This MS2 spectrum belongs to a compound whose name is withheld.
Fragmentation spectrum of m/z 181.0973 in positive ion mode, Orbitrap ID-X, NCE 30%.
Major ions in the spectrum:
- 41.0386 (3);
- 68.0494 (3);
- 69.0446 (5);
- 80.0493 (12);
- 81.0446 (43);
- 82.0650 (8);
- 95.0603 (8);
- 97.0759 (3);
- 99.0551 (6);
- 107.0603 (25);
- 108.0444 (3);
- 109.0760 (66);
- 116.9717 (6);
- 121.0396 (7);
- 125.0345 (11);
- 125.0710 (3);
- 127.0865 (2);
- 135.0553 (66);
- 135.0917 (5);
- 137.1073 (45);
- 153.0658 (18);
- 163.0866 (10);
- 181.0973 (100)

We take [M+H]+, so the intact neutral weighs 181.0973 - 1.0073 = 180.0900 Da.
Within 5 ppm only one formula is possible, C9H12N2O2, with an error of +0.8 ppm and RDBE 5.
Major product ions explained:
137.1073 C8H13N2+, loss of carbon dioxide (CO2)
135.0553 C7H7N2O+, loss of C2H6O
109.0760 C6H9N2+, loss of C3H4O2
107.0603 C6H7N2+, loss of C3H6O2
81.0446 C4H5N2+, loss of C5H8O2
Spectrum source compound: CCn1ncc(C(=O)O)c1C1CC1, C9H12N2O2.
